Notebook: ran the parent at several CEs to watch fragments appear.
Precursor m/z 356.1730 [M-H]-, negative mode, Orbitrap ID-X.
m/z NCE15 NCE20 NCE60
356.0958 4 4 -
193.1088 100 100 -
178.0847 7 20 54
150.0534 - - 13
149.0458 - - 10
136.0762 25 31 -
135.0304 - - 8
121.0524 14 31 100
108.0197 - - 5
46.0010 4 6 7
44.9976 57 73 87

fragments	193.1088 C9H13N4O-, 178.0847 C8H10N4O-, 150.0534 C6H6N4O-, 149.0458 C6H5N4O-, 136.0762 C8H10NO-
formula	C18H23N5O3
smiles	COc1ccc(NC(=O)Nc2cnc(OC)nc2N2CCCC2)c(C)c1
